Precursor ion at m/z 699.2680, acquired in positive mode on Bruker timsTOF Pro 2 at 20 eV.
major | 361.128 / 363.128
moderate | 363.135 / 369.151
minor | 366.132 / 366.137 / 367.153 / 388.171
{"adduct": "[2M+Na]+", "formula": "C17H23ClN2O3", "fragments": "361.128 C17H23ClN2NaO3+"}
